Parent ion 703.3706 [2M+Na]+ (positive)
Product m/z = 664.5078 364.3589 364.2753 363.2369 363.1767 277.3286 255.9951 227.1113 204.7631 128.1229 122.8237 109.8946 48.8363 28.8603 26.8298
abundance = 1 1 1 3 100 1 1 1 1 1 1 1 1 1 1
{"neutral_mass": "340.1899", "formula": "C19H24N4O2", "precursor_ion": "C38H48N8NaO4+", "instrument": "Bruker timsTOF Pro 2", "collision_energy": "20 eV", "ccs": "254.0"}
